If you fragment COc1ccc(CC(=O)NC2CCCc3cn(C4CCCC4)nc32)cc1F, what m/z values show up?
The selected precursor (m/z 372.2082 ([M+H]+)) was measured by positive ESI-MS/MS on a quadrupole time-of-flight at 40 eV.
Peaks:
{"masses": [94.066,121.077,189.139], "heights": [4,100,74], "ion": ["C6H8N+","C7H9N2+","C12H17N2+"]}
Collision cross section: 192.0
